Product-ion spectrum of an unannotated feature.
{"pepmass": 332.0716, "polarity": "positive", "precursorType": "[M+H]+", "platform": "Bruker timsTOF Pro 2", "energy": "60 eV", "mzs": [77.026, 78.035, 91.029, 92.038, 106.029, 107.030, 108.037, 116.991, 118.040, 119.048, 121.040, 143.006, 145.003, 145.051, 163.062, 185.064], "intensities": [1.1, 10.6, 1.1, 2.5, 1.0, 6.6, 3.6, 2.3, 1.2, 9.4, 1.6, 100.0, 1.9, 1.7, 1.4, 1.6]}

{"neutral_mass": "331.0636", "formula": "C15H11ClFN5O", "rdbe": "12", "groups": "amide, benzene ring, pyridine, aryl fluoride, aryl chloride", "smiles": "O=C(NCc1ccc(F)c(Cl)c1)c1ccnc(-n2cncn2)c1"}
